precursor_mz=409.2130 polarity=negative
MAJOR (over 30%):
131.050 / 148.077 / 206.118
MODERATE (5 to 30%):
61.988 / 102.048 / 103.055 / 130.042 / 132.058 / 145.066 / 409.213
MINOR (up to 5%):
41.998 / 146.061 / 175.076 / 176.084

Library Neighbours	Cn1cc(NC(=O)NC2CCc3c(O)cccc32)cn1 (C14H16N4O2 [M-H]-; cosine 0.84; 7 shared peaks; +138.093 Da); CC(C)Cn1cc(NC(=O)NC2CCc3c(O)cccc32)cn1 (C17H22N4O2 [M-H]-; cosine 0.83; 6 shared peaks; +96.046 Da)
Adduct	[M-H]-
Formula	C24H30N2O4
Precursor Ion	C24H29N2O4-
Groups	phenol, urea, benzene ring
Smiles	CCOc1ccc(C2(CNC(=O)NC3CCc4c(O)cccc43)CCOCC2)cc1
Instrument	Orbitrap ID-X, MSn scans merged into one pseudo-MS2
Collision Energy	stepped or merged NCE 20/40/45/60
